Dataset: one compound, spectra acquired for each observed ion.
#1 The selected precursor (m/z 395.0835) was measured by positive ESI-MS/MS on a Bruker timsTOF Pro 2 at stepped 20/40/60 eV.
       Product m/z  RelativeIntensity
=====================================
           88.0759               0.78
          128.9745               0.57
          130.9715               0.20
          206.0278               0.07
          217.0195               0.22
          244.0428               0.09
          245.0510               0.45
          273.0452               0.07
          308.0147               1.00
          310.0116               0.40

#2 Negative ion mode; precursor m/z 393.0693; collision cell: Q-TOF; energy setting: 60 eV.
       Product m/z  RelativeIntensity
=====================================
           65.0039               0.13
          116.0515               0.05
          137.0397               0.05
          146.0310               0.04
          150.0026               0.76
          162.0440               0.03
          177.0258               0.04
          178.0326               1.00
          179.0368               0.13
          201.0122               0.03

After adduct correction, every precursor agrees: 394.0762 from 395.0835 as [M+H]+, 394.0766 from 393.0693 as [M-H]-.
Q: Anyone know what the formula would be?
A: C18H19ClN2O4S
Q: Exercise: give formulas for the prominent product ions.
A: from the [M-H]- precursor, 178.0326 C9H8NOS-, 65.0039 C4HO-
Q: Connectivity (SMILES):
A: O=C(Nc1sc2c(c1C(=O)N1CCOCC1)CCCC2)c1ccc(Cl)o1
